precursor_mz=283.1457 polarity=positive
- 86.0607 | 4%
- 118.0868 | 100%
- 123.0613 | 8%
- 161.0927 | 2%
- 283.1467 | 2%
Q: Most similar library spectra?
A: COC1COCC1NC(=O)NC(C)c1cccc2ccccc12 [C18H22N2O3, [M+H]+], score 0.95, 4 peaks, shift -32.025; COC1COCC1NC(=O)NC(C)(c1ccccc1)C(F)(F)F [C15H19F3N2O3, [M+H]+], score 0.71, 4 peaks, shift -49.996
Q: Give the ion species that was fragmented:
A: [M+H]+
Q: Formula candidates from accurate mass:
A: C14H19FN2O3 (+1.6 ppm), C11H24Cl2N4 (+2.2 ppm), C9H20ClFN6O (+4.6 ppm), C13H24ClFO3 (-4.9 ppm), C9H22N4O4S (+8.0 ppm); 23 CHNOPSFCl formulas within 10 ppm
Q: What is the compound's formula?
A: C14H19FN2O3
Q: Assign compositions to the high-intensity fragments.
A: 123.0613 C8H8F+; 118.0868 C5H12NO2+; 86.0607 C4H8NO+
Q: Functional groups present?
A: methoxy; urea; benzene ring; aryl fluoride
Q: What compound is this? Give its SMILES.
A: COC1COCC1NC(=O)NC(C)c1ccc(F)cc1
Q: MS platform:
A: Bruker timsTOF Pro 2
Q: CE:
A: 20 eV
Q: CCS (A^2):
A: 159.7
